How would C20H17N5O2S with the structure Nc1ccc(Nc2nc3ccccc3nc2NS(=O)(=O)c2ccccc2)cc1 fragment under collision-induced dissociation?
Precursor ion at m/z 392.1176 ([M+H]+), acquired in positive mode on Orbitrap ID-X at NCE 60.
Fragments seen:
STRONG (>30%): 250.108 | MEDIUM (5-30%): 108.068; 235.097; 144.055; 251.115; 133.063 | WEAK (<5%): 234.090; 233.082
